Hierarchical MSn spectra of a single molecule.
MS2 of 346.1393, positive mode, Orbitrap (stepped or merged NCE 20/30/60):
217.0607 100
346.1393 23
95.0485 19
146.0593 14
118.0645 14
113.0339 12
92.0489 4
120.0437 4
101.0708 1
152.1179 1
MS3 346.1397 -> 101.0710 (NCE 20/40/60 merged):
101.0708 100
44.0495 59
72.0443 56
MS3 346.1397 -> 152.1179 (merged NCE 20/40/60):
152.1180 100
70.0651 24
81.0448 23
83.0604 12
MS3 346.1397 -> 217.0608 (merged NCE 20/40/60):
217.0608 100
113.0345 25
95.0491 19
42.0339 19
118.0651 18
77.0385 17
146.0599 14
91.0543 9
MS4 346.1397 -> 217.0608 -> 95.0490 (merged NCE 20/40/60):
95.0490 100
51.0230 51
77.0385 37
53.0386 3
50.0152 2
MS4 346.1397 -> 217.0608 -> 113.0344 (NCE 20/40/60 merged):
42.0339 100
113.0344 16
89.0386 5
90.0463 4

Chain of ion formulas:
C17H20N3O5+ -(C6H11NO2)-> C11H9N2O3+ -(C5H2N2O2)-> C6H7O+
C17H20N3O5+ -(C6H11NO2)-> C11H9N2O3+ -(C7H4O)-> C4H5N2O2+
{"adduct": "[M+H]+", "formula": "C17H19N3O5", "smiles": "c1(C2(C)NC(=O)NC2=O)cccc(C(=O)N2CC3COCC(C2)O3)c1"}
